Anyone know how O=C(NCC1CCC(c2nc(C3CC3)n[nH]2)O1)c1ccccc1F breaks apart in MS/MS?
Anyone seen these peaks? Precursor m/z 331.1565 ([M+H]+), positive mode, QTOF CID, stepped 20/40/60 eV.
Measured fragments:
331.1576 ... 100 <C17H20FN4O2+>
123.0254 ... 61 <C7H4FO+>
174.1036 ... 30
313.1473 ... 15 <C17H18FN4O+>
95.0303 ... 14 <C6H4F+>
192.1145 ... 11
162.1036 ... 5
148.0880 ... 4
138.0672 ... 3
92.0510 ... 2
136.0879 ... 2
Ion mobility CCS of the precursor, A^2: 175.9
